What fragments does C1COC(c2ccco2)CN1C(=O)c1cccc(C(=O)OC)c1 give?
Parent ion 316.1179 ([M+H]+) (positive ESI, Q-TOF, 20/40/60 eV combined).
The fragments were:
75.0234:10 C6H3+
77.0392:8 C6H5+
103.0181:14 C7H3O+
119.0132:11 C7H3O2+
120.0208:13 C7H4O2+
135.0445:44 C8H7O2+
136.0758:4 C8H10NO+
163.0396:100 C9H7O3+
207.0655:14 C11H11O4+
284.0921:8 C16H14NO4+
316.1183:13 C17H18NO5+
